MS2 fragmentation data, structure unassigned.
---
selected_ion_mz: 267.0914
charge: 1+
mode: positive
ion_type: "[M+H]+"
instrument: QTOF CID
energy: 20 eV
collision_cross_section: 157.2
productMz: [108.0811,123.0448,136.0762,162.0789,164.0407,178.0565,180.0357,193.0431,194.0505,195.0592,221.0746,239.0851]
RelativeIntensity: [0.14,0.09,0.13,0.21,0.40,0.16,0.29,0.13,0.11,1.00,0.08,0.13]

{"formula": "C11H14N4O2S", "smiles": "COc1ccc(C)cc1-n1nnnc1SCCO", "name": "2-{[1-(2-methoxy-5-methylphenyl)-1H-1,2,3,4-tetrazol-5-yl]sulfanyl}ethan-1-ol"}
